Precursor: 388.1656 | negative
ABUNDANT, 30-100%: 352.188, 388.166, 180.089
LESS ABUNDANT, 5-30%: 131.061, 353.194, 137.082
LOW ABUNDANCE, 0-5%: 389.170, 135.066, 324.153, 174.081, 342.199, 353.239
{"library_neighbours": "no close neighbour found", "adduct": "[M+Cl]-", "formula": "C18H23N7O", "precursor_ion": "C18H23ClN7O-", "smiles": "CCn1c(CCNC(=O)C2Cn3c(C)nnc3CN2)nc2ccccc21", "instrument": "Bruker timsTOF Pro 2", "collision_energy": "stepped 20/40/60 eV", "ccs": "196.4"}
